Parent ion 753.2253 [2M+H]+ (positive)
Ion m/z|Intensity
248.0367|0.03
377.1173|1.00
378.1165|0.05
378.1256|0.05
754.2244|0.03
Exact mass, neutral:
376.1093
Deduce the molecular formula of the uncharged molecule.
C18H20N2O5S
MS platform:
Bruker timsTOF Pro 2
CE:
20 eV
CCS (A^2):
259.7
